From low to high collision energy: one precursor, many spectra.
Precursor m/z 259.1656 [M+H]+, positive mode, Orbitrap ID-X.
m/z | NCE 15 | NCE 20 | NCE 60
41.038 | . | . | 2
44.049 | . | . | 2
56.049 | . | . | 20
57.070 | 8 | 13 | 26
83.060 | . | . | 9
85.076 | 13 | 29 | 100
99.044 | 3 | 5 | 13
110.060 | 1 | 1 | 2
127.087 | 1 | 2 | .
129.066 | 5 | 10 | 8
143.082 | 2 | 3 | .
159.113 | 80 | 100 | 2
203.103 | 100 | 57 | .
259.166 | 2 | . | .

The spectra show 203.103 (C8H15N2O4+) as the strongest signal at low energy, with 85.076 (C4H9N2+) taking its place at high energy.
- What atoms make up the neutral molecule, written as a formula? C12H22N2O4
- Suggested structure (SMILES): COC(=O)CC1CN(C(=O)OC(C)(C)C)CCN1
